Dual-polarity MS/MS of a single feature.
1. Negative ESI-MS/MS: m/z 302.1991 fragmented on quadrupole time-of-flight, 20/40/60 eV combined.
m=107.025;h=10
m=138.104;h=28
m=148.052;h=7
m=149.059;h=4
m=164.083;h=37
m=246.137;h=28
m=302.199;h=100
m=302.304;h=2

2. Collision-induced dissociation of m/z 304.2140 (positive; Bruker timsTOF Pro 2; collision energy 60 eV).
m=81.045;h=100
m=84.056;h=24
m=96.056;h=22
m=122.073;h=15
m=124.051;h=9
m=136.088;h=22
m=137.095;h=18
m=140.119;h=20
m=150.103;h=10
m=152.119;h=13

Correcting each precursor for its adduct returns 303.2064 from 302.1991 as [M-H]-; 303.2067 from 304.2140 as [M+H]+.
Question: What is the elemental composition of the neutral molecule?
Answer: C16H25N5O
Question: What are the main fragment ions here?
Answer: from the [M+H]+ precursor, 152.119 C8H14N3+, 140.119 C7H14N3+, 136.088 C7H10N3+, 96.056 C4H6N3+, 81.045 C4H5N2+
Question: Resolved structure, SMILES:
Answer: CC(C)(C)c1cc(NC(=O)Cn2cccn2)n(C(C)(C)C)n1
